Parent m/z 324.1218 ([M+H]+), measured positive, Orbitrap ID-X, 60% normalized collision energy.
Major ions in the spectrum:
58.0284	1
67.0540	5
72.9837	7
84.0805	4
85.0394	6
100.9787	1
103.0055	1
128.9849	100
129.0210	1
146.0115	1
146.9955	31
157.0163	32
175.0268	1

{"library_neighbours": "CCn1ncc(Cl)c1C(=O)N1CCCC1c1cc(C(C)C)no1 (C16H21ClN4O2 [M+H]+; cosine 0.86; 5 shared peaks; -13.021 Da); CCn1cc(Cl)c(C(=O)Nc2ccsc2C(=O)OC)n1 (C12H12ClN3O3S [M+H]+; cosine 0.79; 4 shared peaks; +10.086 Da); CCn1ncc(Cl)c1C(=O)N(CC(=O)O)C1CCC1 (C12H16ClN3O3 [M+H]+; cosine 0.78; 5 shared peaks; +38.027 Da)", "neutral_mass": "323.1149", "formula": "C14H18ClN5O2", "precursor_ion": "C14H19ClN5O2+", "groups": "amide, pyrazole, aryl chloride", "smiles": "CCn1ncc(Cl)c1C(=O)NC1CCCC1Oc1cn[nH]c1"}
